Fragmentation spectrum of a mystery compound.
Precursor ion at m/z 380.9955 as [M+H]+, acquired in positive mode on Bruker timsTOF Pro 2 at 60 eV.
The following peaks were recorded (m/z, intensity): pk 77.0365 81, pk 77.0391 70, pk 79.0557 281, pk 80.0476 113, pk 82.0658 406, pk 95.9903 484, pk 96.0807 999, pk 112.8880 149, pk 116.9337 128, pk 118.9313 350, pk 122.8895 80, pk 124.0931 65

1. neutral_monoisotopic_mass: 379.9864
2. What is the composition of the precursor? C12H18BrN2O3S2+
3. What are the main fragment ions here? 96.0807 C6H10N+, 95.9903 C4H2NS+, 82.0658 C5H8N+, 80.0476 C5H6N+, 79.0557 C6H7+
4. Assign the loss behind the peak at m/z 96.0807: C6H8BrNO3S2
5. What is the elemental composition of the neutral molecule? C12H17BrN2O3S2
6. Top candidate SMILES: Cc1nc(S(=O)(=O)N2CCC3(CCCOC3)C2)sc1Br
